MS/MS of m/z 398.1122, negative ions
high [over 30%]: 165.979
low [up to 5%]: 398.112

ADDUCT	[M-H]-
CANDIDATE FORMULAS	C19H21N5OS2 (+1.8 ppm), C13H23ClF5N3OS (+6.1 ppm), C19H24ClFNO3P (+7.1 ppm); 153 CHNOPSFCl formulas within 10 ppm
FORMULA	C19H21N5OS2
FRAGMENTS	165.979 C7H4NS2-
GROUPS	amide; tertiary amine; pyridine; piperazine; thiophene; thiazole
SMILES	CN1CCN(c2ccc(CNC(=O)c3cnc(-c4ccsc4)s3)cn2)CC1
INSTRUMENT	Bruker timsTOF Pro 2
COLLISION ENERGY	20/40 eV combined
CCS	210.8
